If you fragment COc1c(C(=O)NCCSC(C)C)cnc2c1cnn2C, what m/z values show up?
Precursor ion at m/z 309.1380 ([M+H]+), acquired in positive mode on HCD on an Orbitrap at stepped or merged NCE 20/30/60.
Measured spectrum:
<pre>
44.049(77) (C2H6N+)
61.010(96) (C2H5S+)
75.026(106) (C3H7S+)
132.055(91) (C7H6N3+)
150.066(70) (C7H8N3O+)
175.061(445) (C8H7N4O+)
176.045(83) (C8H6N3O2+)
190.061(1000) (C9H8N3O2+)
219.088(797) (C10H11N4O2+)
309.138(202) (C14H21N4O2S+)
</pre>
